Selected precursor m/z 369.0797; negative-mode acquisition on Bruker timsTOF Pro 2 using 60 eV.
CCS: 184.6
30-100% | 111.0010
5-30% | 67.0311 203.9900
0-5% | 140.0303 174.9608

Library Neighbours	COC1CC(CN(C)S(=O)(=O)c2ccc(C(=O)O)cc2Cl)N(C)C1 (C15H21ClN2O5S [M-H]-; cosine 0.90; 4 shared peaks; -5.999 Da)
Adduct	[M-H]-
Neutral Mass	370.0866
Formula	C15H19ClN4O3S
Precursor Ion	C15H18ClN4O3S-
Smiles	CN(CC(=O)NCCCn1ccnc1)S(=O)(=O)c1ccc(Cl)cc1
